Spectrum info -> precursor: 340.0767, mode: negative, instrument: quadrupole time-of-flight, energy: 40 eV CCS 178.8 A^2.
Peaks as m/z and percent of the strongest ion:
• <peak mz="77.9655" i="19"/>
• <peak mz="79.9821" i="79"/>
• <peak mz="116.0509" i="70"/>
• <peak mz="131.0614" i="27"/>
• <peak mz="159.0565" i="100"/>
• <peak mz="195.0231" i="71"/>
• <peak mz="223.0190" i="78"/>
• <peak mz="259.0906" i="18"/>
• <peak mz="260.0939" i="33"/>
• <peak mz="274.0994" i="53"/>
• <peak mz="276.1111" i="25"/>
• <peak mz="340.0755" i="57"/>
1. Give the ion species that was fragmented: [M-H]-
2. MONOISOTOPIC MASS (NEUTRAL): 341.0834
3. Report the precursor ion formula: C17H14N3O3S-
4. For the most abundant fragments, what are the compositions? 195.0231 C8H7N2O2S-, 159.0565 C9H7N2O-, 79.9821 H2NO2S-
5. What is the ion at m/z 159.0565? C9H7N2O-
6. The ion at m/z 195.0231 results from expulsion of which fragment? C9H7NO
7. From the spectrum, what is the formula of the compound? C17H15N3O3S
8. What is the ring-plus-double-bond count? 12
9. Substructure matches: amide; sulfonamide; benzene ring; pyridine
10. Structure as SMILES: NS(=O)(=O)c1ccc2c(c1)N(C(=O)c1cc3ccccn3c1)CC2
11. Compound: 1-(indolizine-2-carbonyl)-2,3-dihydro-1H-indole-6-sulfonamide
